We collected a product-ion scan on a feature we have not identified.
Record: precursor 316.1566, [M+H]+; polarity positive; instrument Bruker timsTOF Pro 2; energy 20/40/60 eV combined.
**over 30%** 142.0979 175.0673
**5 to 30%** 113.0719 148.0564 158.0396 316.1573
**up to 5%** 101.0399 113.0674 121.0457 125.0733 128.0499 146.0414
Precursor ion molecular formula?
C16H19FN5O+
Deduce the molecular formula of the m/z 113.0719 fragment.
C5H9N2O+
Precursor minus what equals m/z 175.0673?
C6H11N3O
What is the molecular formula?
C16H18FN5O
Unsaturation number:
10
Q: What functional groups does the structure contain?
tertiary amine; urea; benzene ring; pyrazole; aryl fluoride
Translate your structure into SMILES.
Fc1ccccc1-c1n[nH]cc1CN1CC(N2CCNC2=O)C1
